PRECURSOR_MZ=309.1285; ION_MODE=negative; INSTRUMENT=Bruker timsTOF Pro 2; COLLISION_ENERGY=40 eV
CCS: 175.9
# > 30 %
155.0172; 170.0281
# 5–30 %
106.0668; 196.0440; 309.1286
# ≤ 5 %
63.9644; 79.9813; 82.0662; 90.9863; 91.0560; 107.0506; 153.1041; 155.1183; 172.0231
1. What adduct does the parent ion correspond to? [M-H]-
2. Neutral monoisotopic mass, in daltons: 310.1351
3. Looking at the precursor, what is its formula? C15H21N2O3S-
4. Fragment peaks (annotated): 196.0440 C9H10NO2S-, 170.0281 C7H8NO2S-, 155.0172 C7H7O2S-, 106.0668 C7H8N-, 91.0560 C7H7-, 63.9644 O2S-
5. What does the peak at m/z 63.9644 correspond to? O2S-
6. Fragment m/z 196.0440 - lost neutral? C6H11NO
7. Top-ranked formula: C15H22N2O3S
8. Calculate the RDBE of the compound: 6
9. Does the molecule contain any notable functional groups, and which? amide, sulfonamide, benzene ring
10. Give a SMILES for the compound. Cc1cccc(S(=O)(=O)NC(C)C(=O)NC2CCCC2)c1
